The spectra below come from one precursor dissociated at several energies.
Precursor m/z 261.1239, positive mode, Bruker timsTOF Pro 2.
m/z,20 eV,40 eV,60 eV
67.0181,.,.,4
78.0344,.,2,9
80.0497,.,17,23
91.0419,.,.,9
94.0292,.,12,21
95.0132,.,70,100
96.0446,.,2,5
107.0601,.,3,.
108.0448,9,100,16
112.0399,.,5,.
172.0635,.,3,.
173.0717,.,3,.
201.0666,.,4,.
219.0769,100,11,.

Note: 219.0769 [C11H11N2O3+] is the top peak at low CE, replaced by 95.0132 [C5H3O2+] once the energy is high.
adduct	[M+H]+
formula	C14H16N2O3
smiles	CC(C)Oc1ccc(CNC(=O)c2ccoc2)cn1
